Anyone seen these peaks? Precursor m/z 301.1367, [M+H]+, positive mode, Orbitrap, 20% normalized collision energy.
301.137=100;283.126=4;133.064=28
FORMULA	C17H20N2OS
FRAGMENTS	283.126 C17H19N2S+; 133.064 C9H9O+
NEUTRAL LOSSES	H2O (water) to 283.126
RDBE	9
SMILES	Cc1cc(C)cc(C(=O)Nc2nc3c(s2)CC(C)CC3)c1
